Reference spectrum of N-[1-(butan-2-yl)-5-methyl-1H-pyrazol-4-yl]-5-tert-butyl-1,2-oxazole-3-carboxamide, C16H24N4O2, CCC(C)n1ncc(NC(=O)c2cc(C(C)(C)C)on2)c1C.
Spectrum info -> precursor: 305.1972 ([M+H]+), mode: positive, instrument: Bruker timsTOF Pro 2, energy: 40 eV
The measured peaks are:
{"x": [124.0510,152.0710,231.1247,249.1353,96.0563,180.1137,165.0788,166.0962,138.0668,97.0637,194.1292,170.0819,126.0917,216.1008,81.0455,177.0414,164.0733,148.0512,106.0408,163.0880], "RelativeIntensity": [100,94,25,19,17,11,9,7,7,6,6,6,4,4,4,4,4,3,3,3]}
